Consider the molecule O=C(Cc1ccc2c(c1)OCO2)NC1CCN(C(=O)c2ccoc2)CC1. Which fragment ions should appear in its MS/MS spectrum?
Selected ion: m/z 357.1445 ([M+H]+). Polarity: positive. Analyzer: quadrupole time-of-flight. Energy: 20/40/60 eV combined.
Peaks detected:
big peaks: 95.0138, 357.1450, 135.0448, 195.1134, 178.0873. mid-size peaks: 124.0399. small peaks: 77.0396, 84.0815, 105.0341.
Ion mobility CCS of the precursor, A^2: 182.5
